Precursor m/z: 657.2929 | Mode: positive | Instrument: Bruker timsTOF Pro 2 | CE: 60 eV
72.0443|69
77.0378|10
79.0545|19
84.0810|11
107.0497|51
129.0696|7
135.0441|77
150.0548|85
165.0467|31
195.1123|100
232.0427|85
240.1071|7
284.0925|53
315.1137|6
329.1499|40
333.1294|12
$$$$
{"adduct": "[2M+H]+", "neutral_mass": "328.1423", "formula": "C18H20N2O4", "fragments": "284.0925 C16H14NO4+, 195.1123 C10H15N2O2+, 150.0548 C8H8NO2+, 135.0441 C8H7O2+, 72.0443 C3H6NO+", "groups": "amide, methoxy, benzene ring, furan", "smiles": "o1cccc1C1CC1C(=O)Nc1ccc(C(=O)N(C)C)cc1OC"}
